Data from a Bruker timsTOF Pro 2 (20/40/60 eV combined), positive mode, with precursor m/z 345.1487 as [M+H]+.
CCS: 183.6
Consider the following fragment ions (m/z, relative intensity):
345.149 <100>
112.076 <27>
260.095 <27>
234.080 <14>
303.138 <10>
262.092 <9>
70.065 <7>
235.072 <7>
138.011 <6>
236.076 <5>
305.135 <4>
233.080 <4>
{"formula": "C18H21ClN4O", "smiles": "n1c(-c2ccccc2Cl)nc(N2CCN(C(C)=O)CC2)c(C)c1C"}
